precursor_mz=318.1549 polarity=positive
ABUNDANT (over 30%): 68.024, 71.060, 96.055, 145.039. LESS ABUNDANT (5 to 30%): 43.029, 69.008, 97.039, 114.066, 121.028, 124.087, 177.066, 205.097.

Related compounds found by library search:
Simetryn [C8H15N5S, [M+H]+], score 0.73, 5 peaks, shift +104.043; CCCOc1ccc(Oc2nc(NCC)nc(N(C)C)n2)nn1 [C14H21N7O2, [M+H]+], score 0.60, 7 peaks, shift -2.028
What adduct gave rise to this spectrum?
[M+H]+
Which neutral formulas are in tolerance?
C15H22ClF2N3 (+1.9 ppm), C15H19N5O3 (-3.7 ppm), C15H24FNO3S (+4.8 ppm); 17 CHNOPSFCl formulas within 5 ppm
State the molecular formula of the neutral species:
C15H19N5O3
What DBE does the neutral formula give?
9
In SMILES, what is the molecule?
CCNc1nc(NCC)nc(Oc2ccc(C(=O)OC)cc2)n1
Instrument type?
Orbitrap ID-X
Collision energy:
60% (normalized)
